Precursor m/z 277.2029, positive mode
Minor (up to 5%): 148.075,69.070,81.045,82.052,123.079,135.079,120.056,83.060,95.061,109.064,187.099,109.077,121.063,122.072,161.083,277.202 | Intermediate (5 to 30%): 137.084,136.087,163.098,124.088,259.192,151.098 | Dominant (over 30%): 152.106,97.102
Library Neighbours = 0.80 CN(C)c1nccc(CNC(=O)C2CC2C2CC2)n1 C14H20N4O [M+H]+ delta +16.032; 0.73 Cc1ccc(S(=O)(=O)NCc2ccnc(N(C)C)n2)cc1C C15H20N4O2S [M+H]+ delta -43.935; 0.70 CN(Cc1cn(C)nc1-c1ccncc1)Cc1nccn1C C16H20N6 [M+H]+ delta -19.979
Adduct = [M+H]+
Neutral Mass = 276.1950
Formula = C15H24N4O
Fragments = 259.192 C15H23N4+, 163.098 C8H11N4+, 152.106 C9H14NO+, 151.098 C7H11N4+, 137.084 C6H9N4+, 136.087 C7H10N3+, 124.088 C6H10N3+, 97.102 C7H13+
Rdbe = 6
Groups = amide; pyrimidine
Smiles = CC1CCC(C(=O)NCc2ccnc(N(C)C)n2)CC1
Instrument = Bruker timsTOF Pro 2
Collision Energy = 40 eV
Ccs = 175.5
